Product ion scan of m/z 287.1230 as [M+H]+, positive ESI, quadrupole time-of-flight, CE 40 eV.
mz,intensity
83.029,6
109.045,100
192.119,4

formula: C13H19FN2O2S
smiles: CS(=O)(=O)NC1CCN(Cc2ccccc2F)CC1
